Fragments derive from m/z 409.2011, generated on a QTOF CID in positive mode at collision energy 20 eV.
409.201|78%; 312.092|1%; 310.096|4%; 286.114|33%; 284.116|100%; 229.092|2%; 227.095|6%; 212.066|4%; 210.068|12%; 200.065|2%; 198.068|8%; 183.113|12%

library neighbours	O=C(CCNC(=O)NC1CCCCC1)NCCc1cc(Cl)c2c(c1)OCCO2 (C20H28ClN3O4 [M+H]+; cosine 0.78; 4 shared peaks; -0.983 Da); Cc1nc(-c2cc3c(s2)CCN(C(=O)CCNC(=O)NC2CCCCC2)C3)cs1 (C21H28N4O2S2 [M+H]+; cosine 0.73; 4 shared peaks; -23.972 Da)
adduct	[M+H]+
neutral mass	408.1928
formula	C20H29ClN4O3
fragments	284.116 C13H19ClN3O2+; 227.095 C11H16ClN2O+; 210.068 C11H13ClNO+; 198.068 C10H13ClNO+; 183.113 C9H15N2O2+
groups	amide, aniline nitrogen, urea, benzene ring, morpholine, aryl chloride
smiles	O1CCN(c2ccc(Cl)cc2CNC(=O)CNC(=O)NCC2CCCC2)CC1
